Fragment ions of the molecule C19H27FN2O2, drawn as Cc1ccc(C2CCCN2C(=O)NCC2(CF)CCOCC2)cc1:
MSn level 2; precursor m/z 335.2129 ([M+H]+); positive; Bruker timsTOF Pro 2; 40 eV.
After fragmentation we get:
STRONG	145.101 [C11H13+]
MEDIUM	91.055 [C7H7+] 105.070 [C8H9+] 117.070 [C9H9+] 119.050 130.078 [C10H10+] 131.086 [C7H12FO+] 188.108 [C9H15FNO2+]
